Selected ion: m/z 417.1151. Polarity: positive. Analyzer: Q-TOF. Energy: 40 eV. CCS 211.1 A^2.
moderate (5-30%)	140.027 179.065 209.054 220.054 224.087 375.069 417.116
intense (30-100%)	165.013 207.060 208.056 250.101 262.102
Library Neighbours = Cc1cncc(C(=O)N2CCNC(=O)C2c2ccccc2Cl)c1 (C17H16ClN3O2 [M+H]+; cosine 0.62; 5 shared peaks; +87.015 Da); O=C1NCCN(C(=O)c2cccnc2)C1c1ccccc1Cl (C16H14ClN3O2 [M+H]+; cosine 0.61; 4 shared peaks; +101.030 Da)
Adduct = [M+H]+
Neutral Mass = 416.1074
Formula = C20H21ClN4O2S
Precursor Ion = C20H22ClN4O2S+
Smiles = N(C(=O)c1cc2c(C(C)C)nn(C)c2s1)C1CCN(c2ccccc2Cl)C1=O
